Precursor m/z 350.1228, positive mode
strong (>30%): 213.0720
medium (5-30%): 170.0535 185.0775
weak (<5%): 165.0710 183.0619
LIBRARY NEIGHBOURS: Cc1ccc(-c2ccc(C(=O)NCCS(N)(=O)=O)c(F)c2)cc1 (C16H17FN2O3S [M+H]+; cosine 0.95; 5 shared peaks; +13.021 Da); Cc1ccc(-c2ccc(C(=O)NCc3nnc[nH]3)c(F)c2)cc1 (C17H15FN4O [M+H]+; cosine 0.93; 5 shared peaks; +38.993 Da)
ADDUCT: [M+H]+
NEUTRAL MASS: 349.1148
CANDIDATE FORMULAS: C12H19F4NO6 (+1.9 ppm), C18H20FNO3S (+2.1 ppm), C18H23NO2S2 (-4.3 ppm), C11H21ClN7O2P (-7.9 ppm); 80 CHNOPSFCl formulas within 10 ppm
FORMULA: C18H20FNO3S
RDBE: 9
SMILES: CCS(=O)(=O)CCNC(=O)c1ccc(-c2ccc(C)cc2)cc1F
INSTRUMENT: Bruker timsTOF Pro 2
COLLISION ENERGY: 40 eV
CCS: 184.7
